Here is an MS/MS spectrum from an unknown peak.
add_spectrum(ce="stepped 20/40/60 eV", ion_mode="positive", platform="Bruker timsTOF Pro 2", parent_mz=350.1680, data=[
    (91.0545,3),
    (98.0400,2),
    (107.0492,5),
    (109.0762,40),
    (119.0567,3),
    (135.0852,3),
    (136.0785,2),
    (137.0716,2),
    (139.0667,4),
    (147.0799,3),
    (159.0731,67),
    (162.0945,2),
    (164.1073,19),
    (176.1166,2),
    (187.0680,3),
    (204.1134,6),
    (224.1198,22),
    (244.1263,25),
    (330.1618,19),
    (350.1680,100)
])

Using [M+H]+, the arithmetic 350.1680 - 1.0073 gives 349.1607 Da for M.
Note: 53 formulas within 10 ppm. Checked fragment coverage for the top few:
C18H21F2N3O2 +1.5 ppm, 93%
C15H22F3N3O3 -1.7 ppm, 82%
C11H18F3N9O +6.0 ppm, 84%
Formula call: C18H21F2N3O2 | +1.5 ppm | RDBE 9
Fragment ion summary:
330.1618 C18H21FN3O2+, loss of hydrogen fluoride (FH)
244.1263 C11H16F2N3O+, loss of C7H6O
224.1198 C11H15FN3O+, loss of C7H7FO
159.0731 C7H9F2N2+, loss of C11H13NO2
109.0762 C6H9N2+, loss of C12H13F2NO2
Interpreted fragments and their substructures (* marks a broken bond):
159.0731 *Cc1c(C)nn(C(F)F)c1C
109.0762 *Cc1c(C)nn(*)c1C
In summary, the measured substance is Cc1nn(C(F)F)c(C)c1CC(=O)N1Cc2ccccc2OCC1C, of composition C18H21F2N3O2.
